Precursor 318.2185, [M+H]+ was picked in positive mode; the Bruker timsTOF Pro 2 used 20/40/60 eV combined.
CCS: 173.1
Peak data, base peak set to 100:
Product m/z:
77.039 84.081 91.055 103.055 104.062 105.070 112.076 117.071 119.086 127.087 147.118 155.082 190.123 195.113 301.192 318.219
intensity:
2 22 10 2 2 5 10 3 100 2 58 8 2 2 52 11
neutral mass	317.2103
precursor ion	C18H28N3O2+
neutral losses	H3N (ammonia) to 301.192
diagnostic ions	91.055 = benzyl/tropylium; 84.081 = tetrahydropyridinium (piperidine type)
formula	C18H27N3O2
rdbe	7
smiles	NC(=O)N1CCCC(C(=O)NC(C)Cc2ccc(C)cc2C)C1
